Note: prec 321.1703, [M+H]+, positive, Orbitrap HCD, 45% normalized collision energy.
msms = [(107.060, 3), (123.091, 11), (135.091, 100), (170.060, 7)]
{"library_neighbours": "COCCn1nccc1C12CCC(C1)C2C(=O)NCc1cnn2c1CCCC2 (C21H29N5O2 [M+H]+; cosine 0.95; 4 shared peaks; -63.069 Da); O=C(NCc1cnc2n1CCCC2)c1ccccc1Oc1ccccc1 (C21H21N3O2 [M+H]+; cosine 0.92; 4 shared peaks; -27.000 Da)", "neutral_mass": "320.1637", "formula": "C19H20N4O", "precursor_ion": "C19H21N4O+", "smiles": "O=C(NCc1cnn2c1CCCC2)c1ccc(-n2cccc2)cc1"}
